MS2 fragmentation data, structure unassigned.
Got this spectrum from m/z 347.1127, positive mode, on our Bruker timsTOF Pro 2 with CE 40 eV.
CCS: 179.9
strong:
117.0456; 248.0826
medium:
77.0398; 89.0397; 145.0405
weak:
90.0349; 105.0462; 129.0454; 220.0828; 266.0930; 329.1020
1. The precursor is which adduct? [M+H]+
2. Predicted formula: C17H13F3N4O
3. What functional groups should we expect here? amide, benzene ring, trifluoromethyl
4. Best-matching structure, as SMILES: O=C(NCC(F)(F)F)c1nc(-c2ccccc2)n(-c2ccccc2)n1
